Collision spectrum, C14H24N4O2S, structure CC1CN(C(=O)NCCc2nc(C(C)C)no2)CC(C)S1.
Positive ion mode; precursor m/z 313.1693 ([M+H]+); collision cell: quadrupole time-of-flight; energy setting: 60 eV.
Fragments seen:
large, > 30 %: m/z 90.0381	81.0707	79.0551	73.0114
medium, 5–30 %: m/z 157.0632	139.0877	132.0856	115.0583	113.0430	102.0376	98.0247	88.0221	87.0267	84.0452	77.0389	75.0270	70.0291
small, ≤ 5 %: m/z 118.0333	85.0766	85.0112
